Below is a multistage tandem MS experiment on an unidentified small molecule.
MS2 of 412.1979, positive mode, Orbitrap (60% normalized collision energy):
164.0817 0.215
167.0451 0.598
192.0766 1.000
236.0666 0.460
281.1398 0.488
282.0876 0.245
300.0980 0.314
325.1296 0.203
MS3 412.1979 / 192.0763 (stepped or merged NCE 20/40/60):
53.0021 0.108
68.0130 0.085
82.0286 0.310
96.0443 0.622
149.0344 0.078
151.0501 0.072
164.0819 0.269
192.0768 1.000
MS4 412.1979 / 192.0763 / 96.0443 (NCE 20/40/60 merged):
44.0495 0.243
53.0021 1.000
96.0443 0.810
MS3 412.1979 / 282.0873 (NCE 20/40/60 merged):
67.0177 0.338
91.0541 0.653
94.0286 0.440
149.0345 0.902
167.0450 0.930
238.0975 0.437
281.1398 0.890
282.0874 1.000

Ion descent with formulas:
C21H26N5O4+, minus C6H14N2O gives C15H12N3O3+
Question: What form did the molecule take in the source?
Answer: [M+H]+
Question: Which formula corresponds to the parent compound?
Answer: C21H25N5O4
Question: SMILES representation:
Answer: Cc1ccc(-n2c(=O)[nH]c3c(C(=O)NCCN4CCOCC4)cn(C)c3c2=O)cc1
